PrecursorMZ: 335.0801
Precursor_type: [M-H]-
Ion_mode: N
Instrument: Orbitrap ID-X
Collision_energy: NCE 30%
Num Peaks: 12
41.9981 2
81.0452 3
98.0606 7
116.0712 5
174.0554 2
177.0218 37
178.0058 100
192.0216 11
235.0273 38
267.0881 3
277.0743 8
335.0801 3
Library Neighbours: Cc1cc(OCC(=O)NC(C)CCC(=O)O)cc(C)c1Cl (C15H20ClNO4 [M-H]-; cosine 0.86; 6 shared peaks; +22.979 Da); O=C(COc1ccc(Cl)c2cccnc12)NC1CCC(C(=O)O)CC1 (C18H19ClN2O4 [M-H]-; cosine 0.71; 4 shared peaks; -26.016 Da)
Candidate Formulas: C14H19ClF2N2OS (-0.3 ppm), C16H17ClN2O4 (-0.9 ppm), C17H12F4N2O (-3.6 ppm); 44 CHNOPSFCl formulas within 5 ppm
Formula: C16H17ClN2O4
Smiles: Clc1ccc(OCC(=O)NCCCCC(=O)O)c2ncccc12
